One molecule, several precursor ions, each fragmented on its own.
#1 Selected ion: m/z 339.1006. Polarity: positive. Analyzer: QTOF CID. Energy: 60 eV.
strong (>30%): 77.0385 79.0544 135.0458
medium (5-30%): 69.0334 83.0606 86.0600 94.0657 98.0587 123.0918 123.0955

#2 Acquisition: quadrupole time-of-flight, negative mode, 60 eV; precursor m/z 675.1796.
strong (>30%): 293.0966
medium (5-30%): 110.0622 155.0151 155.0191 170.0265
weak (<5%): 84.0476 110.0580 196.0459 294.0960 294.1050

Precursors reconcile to 338.0933 from 339.1006 as [M+H]+; 338.0934 from 675.1796 as [2M-H]-.
Q: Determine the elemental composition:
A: C15H18N2O5S
Q: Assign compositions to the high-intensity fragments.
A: from the [M+H]+ precursor, 123.0918 C7H11N2+; 86.0600 C4H8NO+; 83.0606 C4H7N2+; 79.0544 C6H7+; 77.0385 C6H5+
Q: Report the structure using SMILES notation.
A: Cc1cc(S(=O)(=O)N2CC(N3CCCC3=O)C2)ccc1C(=O)O
Q: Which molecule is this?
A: 2-methyl-4-{[3-(2-oxopyrrolidin-1-yl)azetidin-1-yl]sulfonyl}benzoic acid
